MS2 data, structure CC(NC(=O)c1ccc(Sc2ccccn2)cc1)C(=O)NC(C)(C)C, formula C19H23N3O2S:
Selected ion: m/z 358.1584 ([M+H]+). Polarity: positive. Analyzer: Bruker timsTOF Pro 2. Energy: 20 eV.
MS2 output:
```text
74.0968;5.6%
214.0325;100.0%
216.0303;6.8%
257.0747;34.2%
259.0725;2.7%
285.0698;99.5%
287.0679;9.0%
358.1594;5.1%
```
Collision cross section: 181.7
